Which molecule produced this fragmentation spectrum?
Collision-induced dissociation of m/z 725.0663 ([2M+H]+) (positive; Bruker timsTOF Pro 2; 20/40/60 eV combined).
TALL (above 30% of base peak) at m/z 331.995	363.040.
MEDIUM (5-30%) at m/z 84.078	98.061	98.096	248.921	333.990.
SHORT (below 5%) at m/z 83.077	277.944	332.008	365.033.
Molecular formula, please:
C13H19BrN2O3S
Propose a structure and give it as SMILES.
CNC1CCCN(S(=O)(=O)c2cc(Br)ccc2OC)C1
